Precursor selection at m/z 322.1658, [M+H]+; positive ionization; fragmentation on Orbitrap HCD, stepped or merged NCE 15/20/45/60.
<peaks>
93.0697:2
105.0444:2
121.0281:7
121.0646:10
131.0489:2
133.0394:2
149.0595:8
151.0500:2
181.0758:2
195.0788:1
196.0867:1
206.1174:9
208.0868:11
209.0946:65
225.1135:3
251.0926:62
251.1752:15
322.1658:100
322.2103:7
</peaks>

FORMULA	C18H19N5O
PRECURSOR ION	C18H20N5O+
RDBE	12
SMILES	O=C(NCc1ccc(-n2cnc3ccccc32)nc1)NC1CCC1
NAME	1-{[6-(1H-1,3-benzodiazol-1-yl)pyridin-3-yl]methyl}-3-cyclobutylurea
